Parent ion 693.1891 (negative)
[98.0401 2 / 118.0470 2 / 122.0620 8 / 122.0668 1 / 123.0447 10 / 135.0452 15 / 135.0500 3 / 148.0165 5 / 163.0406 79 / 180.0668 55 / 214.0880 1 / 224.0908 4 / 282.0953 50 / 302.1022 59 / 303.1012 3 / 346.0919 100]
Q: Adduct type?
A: [2M-H]-
Q: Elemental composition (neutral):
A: C15H16F3NO5
Q: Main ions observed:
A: 282.0953 C14H14F2NO3-, 180.0668 C9H10NO3-, 148.0165 C8H4O3-, 135.0452 C8H7O2-, 123.0447 C7H7O2-
Q: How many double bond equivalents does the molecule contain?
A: 7
Q: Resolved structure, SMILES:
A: COc1cccc(OCC(=O)N2CCC(C(=O)O)(C(F)(F)F)C2)c1
Q: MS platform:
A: Bruker timsTOF Pro 2
Q: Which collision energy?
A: stepped 20/40/60 eV
Q: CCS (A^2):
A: 239.1
